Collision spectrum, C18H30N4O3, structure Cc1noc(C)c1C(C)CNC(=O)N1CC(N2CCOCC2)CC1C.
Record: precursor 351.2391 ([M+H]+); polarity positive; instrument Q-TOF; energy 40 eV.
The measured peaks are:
155.0821 1.00, 129.1028 0.14, 112.0762 0.06, 138.0920 0.04, 84.0816 0.03, 309.1929 0.02, 111.0560 0.02
